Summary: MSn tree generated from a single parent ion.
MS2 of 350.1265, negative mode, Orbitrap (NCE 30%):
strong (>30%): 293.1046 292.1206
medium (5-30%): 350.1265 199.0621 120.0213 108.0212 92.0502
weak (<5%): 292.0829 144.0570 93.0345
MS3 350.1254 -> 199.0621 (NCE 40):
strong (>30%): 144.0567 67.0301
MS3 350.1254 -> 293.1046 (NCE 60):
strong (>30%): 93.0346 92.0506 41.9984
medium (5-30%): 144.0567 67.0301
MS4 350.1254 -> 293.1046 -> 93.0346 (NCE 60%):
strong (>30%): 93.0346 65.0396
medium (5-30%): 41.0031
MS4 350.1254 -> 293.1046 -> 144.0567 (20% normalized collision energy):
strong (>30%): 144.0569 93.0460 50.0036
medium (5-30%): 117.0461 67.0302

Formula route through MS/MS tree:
C18H16N5O3- -(C8H9NO2)-> C10H7N4O-
C18H16N5O3- -(C2H3NO)-> C16H13N4O2- -(C10H8N4O)-> C6H5O-
C18H16N5O3- -(C2H3NO)-> C16H13N4O2- -(C8H7NO2)-> C8H6N3-
adduct	[M-H]-
formula	C18H17N5O3
smiles	C(N)(=O)COc1ccc(C(=O)NCc2ccnc(-n3ccnc3)c2)cc1
